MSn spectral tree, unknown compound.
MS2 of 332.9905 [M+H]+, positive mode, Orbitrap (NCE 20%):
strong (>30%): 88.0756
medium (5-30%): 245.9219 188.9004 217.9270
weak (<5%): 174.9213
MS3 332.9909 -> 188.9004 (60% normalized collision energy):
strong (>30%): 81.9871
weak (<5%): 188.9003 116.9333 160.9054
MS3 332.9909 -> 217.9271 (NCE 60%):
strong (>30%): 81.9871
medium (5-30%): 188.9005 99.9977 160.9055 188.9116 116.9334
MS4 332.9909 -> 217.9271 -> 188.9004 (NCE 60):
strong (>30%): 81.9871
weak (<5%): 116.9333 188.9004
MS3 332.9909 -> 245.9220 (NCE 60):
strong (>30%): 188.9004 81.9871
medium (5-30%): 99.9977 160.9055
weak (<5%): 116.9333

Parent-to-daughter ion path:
C11H14BrN2O3S+ -(C6H12N2O2)-> C5H2BrOS+
C11H14BrN2O3S+ -(C5H9NO2)-> C6H5BrNOS+ -(CH3N)-> C5H2BrOS+
C11H14BrN2O3S+ -(C4H9NO)-> C7H5BrNO2S+
FORMULA	C11H13BrN2O3S
SMILES	O=C(NCC(=O)N1CCOCC1)c1csc(Br)c1
